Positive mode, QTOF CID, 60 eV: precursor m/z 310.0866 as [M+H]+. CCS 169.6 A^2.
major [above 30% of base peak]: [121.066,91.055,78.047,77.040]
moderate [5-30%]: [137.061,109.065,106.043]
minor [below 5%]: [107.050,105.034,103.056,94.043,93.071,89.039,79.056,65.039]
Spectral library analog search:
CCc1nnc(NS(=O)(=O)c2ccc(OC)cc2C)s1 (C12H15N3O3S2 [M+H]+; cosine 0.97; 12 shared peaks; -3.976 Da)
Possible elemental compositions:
C13H15N3O4S (+3.2 ppm), C11H17FNO6P (+5.1 ppm), C13H15F4NOS (-5.6 ppm), C8H15F4N3O3S (+7.4 ppm), C13H18ClF2NOS (+8.9 ppm); 58 CHNOPSFCl formulas within 10 ppm
Write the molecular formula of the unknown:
C13H15N3O4S
Product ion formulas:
121.066 C8H9O+; 109.065 C7H9O+; 105.034 C7H5O+; 93.071 C7H9+; 91.055 C7H7+; 78.047 C6H6+; 77.040 C6H5+
Total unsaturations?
8
Compound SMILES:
COc1ccc(S(=O)(=O)Nc2nnc(C3CC3)o2)c(C)c1
What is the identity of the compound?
N-(5-cyclopropyl-1,3,4-oxadiazol-2-yl)-4-methoxy-2-methylbenzene-1-sulfonamide
